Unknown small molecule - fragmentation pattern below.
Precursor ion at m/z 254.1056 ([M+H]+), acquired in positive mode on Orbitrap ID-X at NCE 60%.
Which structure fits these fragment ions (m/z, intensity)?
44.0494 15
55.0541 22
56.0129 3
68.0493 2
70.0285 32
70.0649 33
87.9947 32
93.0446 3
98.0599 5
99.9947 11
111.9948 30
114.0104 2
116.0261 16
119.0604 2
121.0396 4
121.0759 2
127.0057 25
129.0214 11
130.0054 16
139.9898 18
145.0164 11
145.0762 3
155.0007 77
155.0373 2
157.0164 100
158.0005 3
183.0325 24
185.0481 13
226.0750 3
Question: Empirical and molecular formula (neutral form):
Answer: C12H16ClN3O
Question: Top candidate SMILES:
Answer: C(C)Nc1ncc(C(=O)N2CCCC2)cc1Cl
